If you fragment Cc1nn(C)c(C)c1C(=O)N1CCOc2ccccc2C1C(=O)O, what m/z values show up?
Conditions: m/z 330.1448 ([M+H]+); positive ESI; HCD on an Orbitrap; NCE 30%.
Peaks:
111.0916=113
137.0709=1000
148.0757=39
192.0656=100
